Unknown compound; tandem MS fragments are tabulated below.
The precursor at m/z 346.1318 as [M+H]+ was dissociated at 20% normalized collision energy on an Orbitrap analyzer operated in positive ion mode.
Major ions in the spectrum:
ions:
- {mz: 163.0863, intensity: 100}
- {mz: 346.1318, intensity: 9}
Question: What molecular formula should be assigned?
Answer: C18H20ClN3O2
Question: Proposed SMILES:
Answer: c12nn(C)c(=O)cc1CC(NC(=O)CCc1cccc(Cl)c1)CC2
